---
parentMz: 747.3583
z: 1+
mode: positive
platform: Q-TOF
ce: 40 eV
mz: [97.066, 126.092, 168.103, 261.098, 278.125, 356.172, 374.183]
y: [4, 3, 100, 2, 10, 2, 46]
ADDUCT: [2M+H]+
FORMULA: C18H23N5O4
SMILES: Cn1c(=O)c2cc(NC(=O)CCNC(=O)C3CCCC3)cnc2n(C)c1=O
NAME: 3-(cyclopentylformamido)-N-{1,3-dimethyl-2,4-dioxo-1H,2H,3H,4H-pyrido[2,3-d]pyrimidin-6-yl}propanamide
